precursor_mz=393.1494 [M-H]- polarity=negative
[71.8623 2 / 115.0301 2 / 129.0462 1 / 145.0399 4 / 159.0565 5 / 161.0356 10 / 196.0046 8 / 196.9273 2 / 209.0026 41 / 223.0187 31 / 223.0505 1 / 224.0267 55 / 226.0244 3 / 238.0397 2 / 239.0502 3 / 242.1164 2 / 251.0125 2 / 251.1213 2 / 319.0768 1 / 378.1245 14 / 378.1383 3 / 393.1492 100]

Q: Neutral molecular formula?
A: C19H26N2O5S
Q: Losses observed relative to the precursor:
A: CH3 (a methyl radical) to 378.1245
Q: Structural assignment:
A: COc1cc(Cc2noc(C3CC(C)(C)OC3(C)C)n2)ccc1S(C)(=O)=O
Q: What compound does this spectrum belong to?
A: 3-[(4-methanesulfonyl-3-methoxyphenyl)methyl]-5-(2,2,5,5-tetramethyloxolan-3-yl)-1,2,4-oxadiazole
Q: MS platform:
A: Bruker timsTOF Pro 2
Q: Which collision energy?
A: stepped 20/40/60 eV
Q: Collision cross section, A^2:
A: 199.4
